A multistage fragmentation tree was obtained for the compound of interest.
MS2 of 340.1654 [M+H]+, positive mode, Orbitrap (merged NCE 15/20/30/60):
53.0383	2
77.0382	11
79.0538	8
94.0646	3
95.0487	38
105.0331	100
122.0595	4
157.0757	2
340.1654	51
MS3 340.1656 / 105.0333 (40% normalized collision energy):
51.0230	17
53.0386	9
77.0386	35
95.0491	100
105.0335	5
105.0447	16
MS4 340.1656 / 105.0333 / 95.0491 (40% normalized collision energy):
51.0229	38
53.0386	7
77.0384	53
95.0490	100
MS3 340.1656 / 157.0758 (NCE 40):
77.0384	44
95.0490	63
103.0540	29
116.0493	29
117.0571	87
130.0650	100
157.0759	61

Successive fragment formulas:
C19H22N3O3+, minus C12H17N3O2 gives C7H5O+
C19H22N3O3+, minus C9H13NO3 gives C10H9N2+
formula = C19H21N3O3
smiles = C(=O)(c1cc(CC)[nH]c(=O)c1)N1CCN(C(=O)c2ccccc2)CC1
